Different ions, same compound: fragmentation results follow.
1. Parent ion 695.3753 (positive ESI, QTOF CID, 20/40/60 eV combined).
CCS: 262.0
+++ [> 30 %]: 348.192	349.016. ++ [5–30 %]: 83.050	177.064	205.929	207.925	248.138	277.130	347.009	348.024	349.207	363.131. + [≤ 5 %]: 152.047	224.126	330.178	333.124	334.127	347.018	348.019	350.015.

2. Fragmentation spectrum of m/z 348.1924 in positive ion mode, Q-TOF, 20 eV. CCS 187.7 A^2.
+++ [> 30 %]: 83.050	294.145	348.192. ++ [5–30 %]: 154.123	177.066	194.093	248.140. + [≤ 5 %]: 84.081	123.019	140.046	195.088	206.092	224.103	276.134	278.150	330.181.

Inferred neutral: 347.1840 from 695.3753 as [2M+H]+, 347.1851 from 348.1924 as [M+H]+
Q: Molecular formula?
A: C18H25N3O4
Q: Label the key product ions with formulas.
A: from the [M+H]+ precursor, 294.145 C14H20N3O4+; 248.140 C13H18N3O2+; 194.093 C9H12N3O2+; 177.066 C9H9N2O2+; 83.050 C5H7O+
Q: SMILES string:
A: CCC1CN(C(=O)c2cnc(OCC3CC3)cn2)CC2(CCOC2)O1
